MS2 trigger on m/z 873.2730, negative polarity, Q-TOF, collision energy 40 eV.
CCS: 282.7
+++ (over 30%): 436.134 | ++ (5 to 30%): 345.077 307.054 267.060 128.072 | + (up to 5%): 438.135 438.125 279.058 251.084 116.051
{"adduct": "[2M-H]-", "neutral_mass": "437.1409", "formula": "C23H23N3O4S", "fragments": "436.134 C23H22N3O4S-, 267.060 C15H11N2OS-, 128.072 C6H10NO2-", "smiles": "O=C(O)C1CCN(C(=O)CSc2nc3ccccc3c(=O)n2Cc2ccccc2)CC1"}
